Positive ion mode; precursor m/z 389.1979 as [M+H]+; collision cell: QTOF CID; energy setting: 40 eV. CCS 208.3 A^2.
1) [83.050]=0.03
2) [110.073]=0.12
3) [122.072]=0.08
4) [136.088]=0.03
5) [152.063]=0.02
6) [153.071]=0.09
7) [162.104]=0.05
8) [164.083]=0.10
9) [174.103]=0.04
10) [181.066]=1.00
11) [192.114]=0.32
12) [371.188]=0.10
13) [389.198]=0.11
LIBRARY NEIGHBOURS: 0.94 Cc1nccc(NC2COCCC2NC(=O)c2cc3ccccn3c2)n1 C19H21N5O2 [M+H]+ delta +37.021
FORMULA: C23H24N4O2
FRAGMENTS: 371.188 C23H23N4O+, 192.114 C10H14N3O+, 181.066 C13H9O+, 164.083 C8H10N3O+, 162.104 C9H12N3+, 153.071 C12H9+, 122.072 C6H8N3+, 110.073 C5H8N3+
SMILES: Cc1nccc(NC2COCCC2NC(=O)c2ccc(-c3ccccc3)cc2)n1
NAME: N-[(3S,4S)-3-[(2-methylpyrimidin-4-yl)amino]oxan-4-yl]-[1,1'-biphenyl]-4-carboxamide
